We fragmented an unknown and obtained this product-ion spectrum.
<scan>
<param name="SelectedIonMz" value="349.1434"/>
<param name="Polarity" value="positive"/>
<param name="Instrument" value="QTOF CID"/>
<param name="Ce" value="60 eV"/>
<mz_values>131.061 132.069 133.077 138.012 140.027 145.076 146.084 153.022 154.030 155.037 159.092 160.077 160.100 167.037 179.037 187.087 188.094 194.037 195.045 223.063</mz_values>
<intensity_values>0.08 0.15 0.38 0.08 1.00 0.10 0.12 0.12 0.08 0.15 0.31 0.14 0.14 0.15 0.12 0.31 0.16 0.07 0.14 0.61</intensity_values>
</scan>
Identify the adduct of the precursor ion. [M+H]+. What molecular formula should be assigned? C17H21ClN4O2. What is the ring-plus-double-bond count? 9. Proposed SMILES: CC(C)Cc1noc(CNc2cc(N3CCCC3=O)ccc2Cl)n1.
